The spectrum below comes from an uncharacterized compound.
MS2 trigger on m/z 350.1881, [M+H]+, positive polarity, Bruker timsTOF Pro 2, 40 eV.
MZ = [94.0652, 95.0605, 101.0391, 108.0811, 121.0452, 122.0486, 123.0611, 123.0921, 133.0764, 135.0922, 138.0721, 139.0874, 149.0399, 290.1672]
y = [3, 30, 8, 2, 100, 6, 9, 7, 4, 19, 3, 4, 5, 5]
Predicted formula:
C18H24FN3O3
Inferred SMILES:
COC(C)(C(=O)NCC(CO)Cc1cnn(C)c1)c1ccccc1F
